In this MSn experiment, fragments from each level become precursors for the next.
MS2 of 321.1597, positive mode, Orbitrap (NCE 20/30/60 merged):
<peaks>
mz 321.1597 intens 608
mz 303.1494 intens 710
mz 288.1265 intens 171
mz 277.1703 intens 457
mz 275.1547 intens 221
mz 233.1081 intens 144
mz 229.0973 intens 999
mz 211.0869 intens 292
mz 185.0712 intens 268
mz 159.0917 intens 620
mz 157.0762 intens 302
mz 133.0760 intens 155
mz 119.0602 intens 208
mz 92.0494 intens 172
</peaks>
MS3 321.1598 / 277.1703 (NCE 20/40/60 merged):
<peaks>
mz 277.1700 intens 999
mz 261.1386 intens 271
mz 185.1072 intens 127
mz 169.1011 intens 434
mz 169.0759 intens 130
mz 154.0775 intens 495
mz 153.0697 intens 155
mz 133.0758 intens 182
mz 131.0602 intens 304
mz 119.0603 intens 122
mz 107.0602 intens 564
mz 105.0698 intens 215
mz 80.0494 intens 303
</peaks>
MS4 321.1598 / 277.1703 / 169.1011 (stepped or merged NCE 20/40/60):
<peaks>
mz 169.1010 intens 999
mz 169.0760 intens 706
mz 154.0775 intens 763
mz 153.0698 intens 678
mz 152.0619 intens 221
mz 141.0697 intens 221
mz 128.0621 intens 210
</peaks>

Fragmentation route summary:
C20H21N2O2+, minus CO2 gives C19H21N2+, minus C6H8N2 gives C13H13+
1. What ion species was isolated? [M+H]+
2. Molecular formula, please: C20H20N2O2
3. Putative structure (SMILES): Cc1ccc(C2Nc3ccccc3NC3=C2C(=O)OC(C)C3)cc1
